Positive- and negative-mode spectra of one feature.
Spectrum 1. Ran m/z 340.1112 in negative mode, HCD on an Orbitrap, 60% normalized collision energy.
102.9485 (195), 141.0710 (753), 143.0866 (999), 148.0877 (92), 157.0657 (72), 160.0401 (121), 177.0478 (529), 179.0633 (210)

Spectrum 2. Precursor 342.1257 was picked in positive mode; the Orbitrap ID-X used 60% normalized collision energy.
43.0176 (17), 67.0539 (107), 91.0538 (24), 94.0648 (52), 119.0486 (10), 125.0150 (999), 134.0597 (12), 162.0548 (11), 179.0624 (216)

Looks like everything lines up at 341.1185 from 340.1112 as [M-H]-, 341.1184 from 342.1257 as [M+H]+ neutral.
Q: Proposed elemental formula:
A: C20H20ClNO2
Q: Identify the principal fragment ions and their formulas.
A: from the [M+H]+ precursor, 179.0624 C11H12Cl+; 125.0150 C7H6Cl+; 94.0648 C6H8N+; 67.0539 C5H7+
Q: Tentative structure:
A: CC(=O)c1cccc(NC(=O)C2(c3ccc(Cl)cc3)CCCC2)c1
